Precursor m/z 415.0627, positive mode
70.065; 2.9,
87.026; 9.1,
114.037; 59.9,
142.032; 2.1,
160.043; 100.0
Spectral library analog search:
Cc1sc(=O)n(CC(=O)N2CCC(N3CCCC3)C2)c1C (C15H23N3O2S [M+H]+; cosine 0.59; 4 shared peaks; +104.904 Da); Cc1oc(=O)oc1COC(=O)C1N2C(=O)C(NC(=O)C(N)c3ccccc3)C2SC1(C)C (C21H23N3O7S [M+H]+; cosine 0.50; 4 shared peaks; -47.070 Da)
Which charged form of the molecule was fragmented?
[M+H]+
State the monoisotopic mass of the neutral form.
414.0555
Which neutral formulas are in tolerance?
C16H18N2O7S2 (-0.3 ppm), C25H7FN4O2 (+0.3 ppm), C15H8F2N10OS (-4.1 ppm); 147 CHNOPSFCl formulas within 5 ppm
Assigned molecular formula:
C16H18N2O7S2
Compound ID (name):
Sulbenicillin
Report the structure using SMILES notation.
CC1(C)SC2C(NC(=O)C(c3ccccc3)S(=O)(=O)O)C(=O)N2C1C(=O)O
Instrument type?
Orbitrap ID-X
CE:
NCE 15/20/60 merged
